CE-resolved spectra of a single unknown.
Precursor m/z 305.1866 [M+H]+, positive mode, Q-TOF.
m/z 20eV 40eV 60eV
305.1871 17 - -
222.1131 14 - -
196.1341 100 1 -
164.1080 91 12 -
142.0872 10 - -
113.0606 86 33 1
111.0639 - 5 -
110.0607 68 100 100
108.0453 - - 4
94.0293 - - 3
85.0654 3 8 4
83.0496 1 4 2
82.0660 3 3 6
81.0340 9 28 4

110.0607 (C6H8NO+) becomes the base peak at high energy, while 196.1341 (C11H18NO2+) holds that role at low energy.
Formula: C17H24N2O3
Smiles: COCC1(C(=O)N2CCC(Oc3ccncc3C)CC2)CC1
